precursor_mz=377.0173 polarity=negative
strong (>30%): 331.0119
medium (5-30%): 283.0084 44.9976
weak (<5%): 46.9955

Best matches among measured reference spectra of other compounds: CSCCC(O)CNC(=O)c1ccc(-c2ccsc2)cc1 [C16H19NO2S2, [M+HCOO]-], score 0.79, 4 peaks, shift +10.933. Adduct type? [M+HCOO]-. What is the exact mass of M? 332.0194. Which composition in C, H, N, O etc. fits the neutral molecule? C12H17BrN2O2S. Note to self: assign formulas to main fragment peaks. 331.0119 C12H16BrN2O2S-, 283.0084 C11H12BrN2O2-. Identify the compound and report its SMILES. COC(CCSC)CNC(=O)c1cncc(Br)c1. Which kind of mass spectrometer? Orbitrap ID-X. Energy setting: NCE 20%.
